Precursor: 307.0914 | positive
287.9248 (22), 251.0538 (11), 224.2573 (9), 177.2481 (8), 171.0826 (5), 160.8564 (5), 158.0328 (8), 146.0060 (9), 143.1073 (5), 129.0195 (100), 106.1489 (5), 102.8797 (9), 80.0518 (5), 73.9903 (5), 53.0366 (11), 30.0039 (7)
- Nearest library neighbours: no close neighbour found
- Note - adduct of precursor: [M+H]+
- What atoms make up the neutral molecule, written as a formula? C15H15FN2O2S
- Give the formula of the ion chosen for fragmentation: C15H16FN2O2S+
- Interpreted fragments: 146.0060 C8H4NS+
- Precursor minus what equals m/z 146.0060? C7H12FNO2
- RDB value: 9
- Top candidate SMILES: c1cc(F)ccc1CC(CNC(=O)c1ccsc1)C(N)=O
- MS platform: Bruker timsTOF Pro 2
- CE: 20/40/60 eV combined
- CCS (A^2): 242.2
